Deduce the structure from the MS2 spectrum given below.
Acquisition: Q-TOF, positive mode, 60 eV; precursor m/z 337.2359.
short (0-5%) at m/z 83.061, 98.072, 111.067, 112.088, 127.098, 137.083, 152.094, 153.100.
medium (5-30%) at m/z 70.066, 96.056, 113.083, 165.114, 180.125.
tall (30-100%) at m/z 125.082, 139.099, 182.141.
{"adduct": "[M+H]+", "formula": "C16H28N6O2", "smiles": "Cc1nnc(N2CCN(C(=O)C(C)NC(=O)C(C)(C)C)CC2)n1C"}
